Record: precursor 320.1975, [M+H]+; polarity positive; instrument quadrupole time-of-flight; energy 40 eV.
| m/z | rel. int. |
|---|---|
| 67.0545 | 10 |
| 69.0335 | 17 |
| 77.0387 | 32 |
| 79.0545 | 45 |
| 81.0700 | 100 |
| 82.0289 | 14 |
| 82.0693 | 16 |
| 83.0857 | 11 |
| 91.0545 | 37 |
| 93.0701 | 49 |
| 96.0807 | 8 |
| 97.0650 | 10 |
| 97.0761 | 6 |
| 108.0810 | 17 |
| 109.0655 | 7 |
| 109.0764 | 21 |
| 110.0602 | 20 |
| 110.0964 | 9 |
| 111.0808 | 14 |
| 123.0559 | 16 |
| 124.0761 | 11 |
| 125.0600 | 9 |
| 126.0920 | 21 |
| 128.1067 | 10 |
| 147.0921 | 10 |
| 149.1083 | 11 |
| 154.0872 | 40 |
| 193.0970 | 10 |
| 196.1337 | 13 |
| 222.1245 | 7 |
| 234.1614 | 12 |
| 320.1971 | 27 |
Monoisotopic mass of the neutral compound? 319.1896
Molecular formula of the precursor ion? C17H26N3O3+
List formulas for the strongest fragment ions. 93.0701 C7H9+, 81.0700 C6H9+, 79.0545 C6H7+
What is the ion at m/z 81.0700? C6H9+
Name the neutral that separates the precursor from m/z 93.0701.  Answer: C10H17N3O3
Identify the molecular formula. C17H25N3O3
What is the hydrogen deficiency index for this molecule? 7
Structural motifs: amide; pyrazole
Canonical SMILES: Cc1c(C2OCCC2C(=O)N2CC3(CCCOC3)C2)cnn1C
Structure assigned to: 2-[(2S,3S)-2-(1,5-dimethyl-1H-pyrazol-4-yl)oxolane-3-carbonyl]-6-oxa-2-azaspiro[3.5]nonane
